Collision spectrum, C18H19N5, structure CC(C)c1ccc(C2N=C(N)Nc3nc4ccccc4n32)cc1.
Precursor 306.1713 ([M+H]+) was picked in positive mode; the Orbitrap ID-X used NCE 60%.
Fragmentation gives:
79.0537[6%] <C6H7+>
106.0648[13%]
133.0884[19%]
134.0711[11%] <C7H8N3+>
148.1119[56%]
159.0665[100%] <C8H7N4+>
246.0906[5%] <C15H10N4+>
247.0988[4%] <C15H11N4+>
259.0988[5%] <C16H11N4+>
273.1146[24%] <C17H13N4+>
274.1221[19%] <C17H14N4+>
289.1463[7%] <C18H17N4+>
